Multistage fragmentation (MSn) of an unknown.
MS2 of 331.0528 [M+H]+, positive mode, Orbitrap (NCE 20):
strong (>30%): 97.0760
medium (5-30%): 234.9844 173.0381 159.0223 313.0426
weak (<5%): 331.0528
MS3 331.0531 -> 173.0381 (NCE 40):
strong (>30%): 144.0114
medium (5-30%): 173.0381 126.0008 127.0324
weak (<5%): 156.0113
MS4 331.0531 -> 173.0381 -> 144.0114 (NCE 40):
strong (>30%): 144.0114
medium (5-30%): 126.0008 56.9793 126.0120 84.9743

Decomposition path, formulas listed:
C11H15N4O4S2+ -(C5H6N2O2S)-> C6H9N2O2S+ -(CH3N)-> C5H6NO2S+
From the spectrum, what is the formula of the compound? C11H14N4O4S2. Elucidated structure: Cc1n[nH]c(C)c1S(=O)(=O)NCCc1nc(C(=O)O)cs1.
